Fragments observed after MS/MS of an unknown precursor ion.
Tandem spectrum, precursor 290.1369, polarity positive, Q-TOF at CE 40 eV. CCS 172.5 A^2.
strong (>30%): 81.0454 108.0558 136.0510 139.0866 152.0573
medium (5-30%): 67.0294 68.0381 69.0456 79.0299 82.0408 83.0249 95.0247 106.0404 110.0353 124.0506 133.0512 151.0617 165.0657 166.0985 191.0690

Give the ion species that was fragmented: [M+H]+. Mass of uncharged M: 289.1287. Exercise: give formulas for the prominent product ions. 152.0573 C5H6N5O+, 139.0866 C7H11N2O+, 83.0249 C3H3N2O+, 81.0454 C4H5N2+, 79.0299 C4H3N2+, 67.0294 C3H3N2+. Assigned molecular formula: C12H15N7O2. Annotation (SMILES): Cn1nnc2c(=O)n(Cc3noc(C(C)(C)C)n3)cnc21.
